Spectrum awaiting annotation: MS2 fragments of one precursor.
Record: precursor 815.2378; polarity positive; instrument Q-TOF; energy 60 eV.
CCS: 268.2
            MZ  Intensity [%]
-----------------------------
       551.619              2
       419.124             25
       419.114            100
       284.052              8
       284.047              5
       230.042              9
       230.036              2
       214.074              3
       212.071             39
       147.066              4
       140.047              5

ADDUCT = [2M+Na]+
FORMULA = C20H20N4O3S
GROUPS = amide; benzene ring; thiazole
NAME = N-(6-acetamido-1,3-benzothiazol-2-yl)-3-(2-phenylacetamido)propanamide
SMILES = O=C(Cc1ccccc1)NCCC(=O)Nc1nc2ccc(NC(C)=O)cc2s1
